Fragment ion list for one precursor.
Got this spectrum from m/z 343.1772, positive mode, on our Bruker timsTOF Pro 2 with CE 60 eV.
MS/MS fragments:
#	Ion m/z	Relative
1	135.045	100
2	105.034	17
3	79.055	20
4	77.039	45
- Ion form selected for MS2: [M+H]+
- MONOISOTOPIC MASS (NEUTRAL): 342.1692
- Formula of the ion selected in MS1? C18H23N4O3+
- Fragment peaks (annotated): 135.045 C8H7O2+; 79.055 C6H7+; 77.039 C6H5+
- Fragment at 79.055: C6H7+
- Going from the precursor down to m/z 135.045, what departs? C10H16N4O
- Diagnostic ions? 77.039 = phenyl
- Give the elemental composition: C18H22N4O3
- RDBE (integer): 10
- Annotated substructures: amide; tertiary amine; benzene ring; piperidine; pyrazole
- SMILES: CNC(=O)c1ccn(C2CCCN(Cc3cccc4c3OCO4)C2)n1
- Common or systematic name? 1-{1-[(1,3-dioxaindan-4-yl)methyl]piperidin-3-yl}-N-methyl-1H-pyrazole-3-carboxamide
